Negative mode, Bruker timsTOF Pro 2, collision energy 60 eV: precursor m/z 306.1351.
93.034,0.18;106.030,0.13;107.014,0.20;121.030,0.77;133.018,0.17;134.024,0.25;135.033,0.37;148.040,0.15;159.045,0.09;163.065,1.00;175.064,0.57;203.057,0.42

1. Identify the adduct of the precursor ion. [M-H]-
2. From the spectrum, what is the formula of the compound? C16H21NO5
3. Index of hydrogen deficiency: 7
4. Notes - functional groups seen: carboxylic acid, amide, methoxy, benzene ring
5. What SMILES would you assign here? COc1cc(CN(CC)C(=O)C2CC2C(=O)O)ccc1OC
